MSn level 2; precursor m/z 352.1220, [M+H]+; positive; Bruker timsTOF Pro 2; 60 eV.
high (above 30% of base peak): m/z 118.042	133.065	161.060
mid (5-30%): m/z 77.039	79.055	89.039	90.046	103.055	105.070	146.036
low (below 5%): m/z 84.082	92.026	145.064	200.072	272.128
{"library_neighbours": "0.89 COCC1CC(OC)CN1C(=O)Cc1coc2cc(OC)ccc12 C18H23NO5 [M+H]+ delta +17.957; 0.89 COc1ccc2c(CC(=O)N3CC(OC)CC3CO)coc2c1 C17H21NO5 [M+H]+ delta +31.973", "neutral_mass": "351.1140", "candidate_formulas": "C17H21NO5S (+1.9 ppm), C12H22ClN5O3S (+4.4 ppm), C15H18ClF4N3 (+6.2 ppm), C12H25Cl2F2N3S (+9.4 ppm); 78 CHNOPSFCl formulas within 10 ppm", "formula": "C17H21NO5S", "fragments": "161.060 C10H9O2+, 146.036 C9H6O2+, 133.065 C9H9O+, 118.042 C8H6O+, 103.055 C8H7+, 90.046 C7H6+, 79.055 C6H7+, 77.039 C6H5+", "smiles": "CCN(C(=O)Cc1coc2cc(OC)ccc12)C1CCS(=O)(=O)C1"}
